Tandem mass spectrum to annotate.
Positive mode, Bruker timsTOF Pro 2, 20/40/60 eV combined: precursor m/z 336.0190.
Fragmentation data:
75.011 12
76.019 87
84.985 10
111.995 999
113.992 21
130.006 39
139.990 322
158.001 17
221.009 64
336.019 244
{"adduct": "[M+H]+", "formula": "C12H9ClF3N3OS", "smiles": "s1cc(C)nc1N(CC(F)(F)F)C(=O)c1cc(Cl)ccn1"}
